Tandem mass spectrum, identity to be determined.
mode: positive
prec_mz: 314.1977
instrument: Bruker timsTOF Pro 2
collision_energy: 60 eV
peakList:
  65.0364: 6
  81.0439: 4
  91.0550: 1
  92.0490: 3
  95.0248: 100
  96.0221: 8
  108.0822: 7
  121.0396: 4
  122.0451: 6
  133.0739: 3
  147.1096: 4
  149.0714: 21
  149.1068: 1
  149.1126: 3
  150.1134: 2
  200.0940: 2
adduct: [M+H]+
formula: C17H23N5O
groups: amide, pyrrolidine, pyrazole
smiles: Cc1nn(C)cc1C1CCCN1C(=O)c1cnn(C2CCC2)c1
